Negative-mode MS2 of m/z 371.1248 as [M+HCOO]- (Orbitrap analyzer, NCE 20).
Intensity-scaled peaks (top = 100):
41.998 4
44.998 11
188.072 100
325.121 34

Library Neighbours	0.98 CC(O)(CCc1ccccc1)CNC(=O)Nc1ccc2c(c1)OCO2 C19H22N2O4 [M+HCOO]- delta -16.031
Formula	C18H18N2O4
Fragments	325.121 C18H17N2O4-; 188.072 C11H10NO2-; 44.998 CHO2-; 41.998 CNO-
Neutral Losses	CH2O2 (formic acid from the adduct) to 325.121
Groups	alcohol, urea, benzene ring
Smiles	O=C(NCC1(O)CCc2ccccc21)Nc1ccc2c(c1)OCO2
